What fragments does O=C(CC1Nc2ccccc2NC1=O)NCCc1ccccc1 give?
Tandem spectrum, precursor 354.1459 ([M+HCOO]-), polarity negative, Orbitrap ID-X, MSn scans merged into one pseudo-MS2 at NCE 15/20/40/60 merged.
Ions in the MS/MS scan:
41.998 : 4.8 (CNO-),
44.998 : 3.7,
58.030 : 18.6 (C2H4NO-),
107.061 : 58.4 (C6H7N2-),
117.046 : 9.7 (C7H5N2-),
143.061 : 3.3 (C9H7N2-),
145.041 : 100.0 (C8H5N2O-),
308.140 : 51.1 (C18H18N3O2-)
